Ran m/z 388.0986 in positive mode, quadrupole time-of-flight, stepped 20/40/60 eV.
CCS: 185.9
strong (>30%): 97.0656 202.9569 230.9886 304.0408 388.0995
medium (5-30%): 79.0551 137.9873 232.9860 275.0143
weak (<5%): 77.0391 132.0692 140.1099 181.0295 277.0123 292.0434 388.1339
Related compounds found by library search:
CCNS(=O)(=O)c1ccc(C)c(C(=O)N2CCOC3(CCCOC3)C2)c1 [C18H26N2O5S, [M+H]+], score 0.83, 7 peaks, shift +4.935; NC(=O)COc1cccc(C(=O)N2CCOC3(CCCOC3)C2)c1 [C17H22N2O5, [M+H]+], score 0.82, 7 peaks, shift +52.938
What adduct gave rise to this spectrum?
[M+H]+
Write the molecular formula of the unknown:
C17H22ClNO5S
Precursor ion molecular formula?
C17H23ClNO5S+
Which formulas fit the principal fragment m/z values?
304.0408 C12H15ClNO4S+, 275.0143 C11H12ClO4S+, 230.9886 C9H8ClO3S+, 202.9569 C7H4ClO3S+, 97.0656 C6H9O+
Output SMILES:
CCS(=O)(=O)c1ccc(Cl)c(C(=O)N2CCOC3(CCCOC3)C2)c1
Name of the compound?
4-[2-chloro-5-(ethanesulfonyl)benzoyl]-1,8-dioxa-4-azaspiro[5.5]undecane
